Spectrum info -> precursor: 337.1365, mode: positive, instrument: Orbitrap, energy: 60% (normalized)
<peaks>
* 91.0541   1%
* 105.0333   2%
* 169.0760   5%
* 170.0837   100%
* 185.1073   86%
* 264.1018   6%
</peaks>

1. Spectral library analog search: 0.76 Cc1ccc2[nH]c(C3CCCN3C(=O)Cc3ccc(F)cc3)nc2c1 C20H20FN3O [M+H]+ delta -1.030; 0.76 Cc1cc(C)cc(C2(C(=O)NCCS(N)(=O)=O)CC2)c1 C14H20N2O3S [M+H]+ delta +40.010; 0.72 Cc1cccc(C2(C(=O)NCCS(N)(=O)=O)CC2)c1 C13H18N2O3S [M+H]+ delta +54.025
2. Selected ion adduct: [M+H]+
3. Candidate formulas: C20H20N2OS (-1.2 ppm), C15H20F4N2S (+2.7 ppm), C14H22ClF5O (+3.8 ppm); 30 CHNOPSFCl formulas within 5 ppm
4. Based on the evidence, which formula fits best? C20H20N2OS
5. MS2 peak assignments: 185.1073 C12H13N2+, 170.0837 C11H10N2+, 169.0760 C11H9N2+
6. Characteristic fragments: 105.0333 = benzoyl
7. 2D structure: CN=C(SCC(=O)c1ccccc1)c1c(C)n(C)c2ccccc12
8. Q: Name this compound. 2-oxo-2-phenylethyl N,1,2-trimethyl-1H-indole-3-carbimidothioate
